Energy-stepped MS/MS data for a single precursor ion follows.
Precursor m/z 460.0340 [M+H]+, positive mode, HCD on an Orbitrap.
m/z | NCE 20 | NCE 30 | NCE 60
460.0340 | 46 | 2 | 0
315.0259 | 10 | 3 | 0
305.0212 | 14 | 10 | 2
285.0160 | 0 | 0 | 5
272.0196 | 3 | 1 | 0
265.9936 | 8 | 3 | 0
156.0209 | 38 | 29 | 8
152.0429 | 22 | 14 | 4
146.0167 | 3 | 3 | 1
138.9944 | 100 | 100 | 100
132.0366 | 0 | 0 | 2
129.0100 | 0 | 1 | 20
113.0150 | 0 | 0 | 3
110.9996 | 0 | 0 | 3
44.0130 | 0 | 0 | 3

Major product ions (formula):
305.0212 C11H6ClF4N4+; 156.0209 C7H7ClNO+; 138.9944 C7H4ClO+
Deduce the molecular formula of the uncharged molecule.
C18H11Cl2F4N5O
What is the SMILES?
O=C(NC(=Nc1cc(C(F)(F)F)[nH]n1)Nc1cc(F)cc(Cl)c1)c1cccc(Cl)c1
What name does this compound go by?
Parimifasor
